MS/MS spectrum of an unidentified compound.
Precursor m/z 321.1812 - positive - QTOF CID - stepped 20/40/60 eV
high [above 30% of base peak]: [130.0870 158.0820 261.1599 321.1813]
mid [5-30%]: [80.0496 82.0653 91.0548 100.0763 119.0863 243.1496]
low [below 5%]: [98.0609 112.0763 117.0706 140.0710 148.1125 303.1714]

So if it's [M+H]+, the molecule itself is 321.1812 - 1.0073 = 320.1739 Da.
Filtering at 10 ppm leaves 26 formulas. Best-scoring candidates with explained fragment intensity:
C17H24N2O4 +1.0 ppm, 100%
C10H24N8O2S -1.2 ppm, 99%
C11H25N6O3P +4.2 ppm, 99%
Formula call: C17H24N2O4 | +1.0 ppm | RDBE 7
Given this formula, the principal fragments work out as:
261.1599 C15H21N2O2+, loss of C2H4O2
243.1496 C15H19N2O+, loss of C2H6O3
158.0820 C7H12NO3+, loss of C10H13NO
130.0870 C6H12NO2+, loss of C11H13NO2
119.0863 C9H11+, loss of C8H14N2O4
100.0763 C5H10NO+, loss of C12H15NO3
91.0548 C7H7+, loss of C10H18N2O4; benzyl/tropylium
82.0653 C5H8N+, loss of C12H17NO4
80.0496 C5H6N+, loss of C12H19NO4
In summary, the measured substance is COC(=O)C1CC(O)CN1CC(=O)NCCc1ccccc1C, of composition C17H24N2O4.
